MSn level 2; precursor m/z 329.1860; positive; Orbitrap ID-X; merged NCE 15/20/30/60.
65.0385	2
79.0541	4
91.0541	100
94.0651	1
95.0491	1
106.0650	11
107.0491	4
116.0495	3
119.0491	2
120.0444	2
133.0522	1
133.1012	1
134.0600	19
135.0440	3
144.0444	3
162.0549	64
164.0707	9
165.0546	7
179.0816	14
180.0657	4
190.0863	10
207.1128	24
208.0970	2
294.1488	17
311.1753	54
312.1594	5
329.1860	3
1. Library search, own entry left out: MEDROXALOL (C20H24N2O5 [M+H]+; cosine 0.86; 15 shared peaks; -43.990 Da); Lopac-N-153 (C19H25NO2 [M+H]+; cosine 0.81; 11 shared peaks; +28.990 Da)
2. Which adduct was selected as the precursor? [M+H]+
3. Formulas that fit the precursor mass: C19H24N2O3 (+0.1 ppm), C17H26F2N2S (+0.8 ppm), C12H21FN8O2 (+4.8 ppm); 19 CHNOPSFCl formulas within 5 ppm
4. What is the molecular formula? C19H24N2O3
5. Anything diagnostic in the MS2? 91.0541 = benzyl/tropylium
6. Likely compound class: Benzoic acids and derivatives
7. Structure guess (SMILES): O=C(N)c1cc(C(O)CNC(C)CCc2ccccc2)ccc1O
8. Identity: labetalol
